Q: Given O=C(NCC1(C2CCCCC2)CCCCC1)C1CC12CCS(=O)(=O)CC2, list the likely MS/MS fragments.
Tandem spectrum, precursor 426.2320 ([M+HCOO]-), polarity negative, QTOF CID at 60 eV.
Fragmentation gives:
63.9629 88 = O2S- | 64.9709 9 = HO2S- | 79.9547 2 | 95.0871 18 = C7H11- | 236.2006 35 = C15H26NO- | 248.2024 100 = C16H26NO- | 316.2687 23
Ion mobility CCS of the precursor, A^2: 201.3
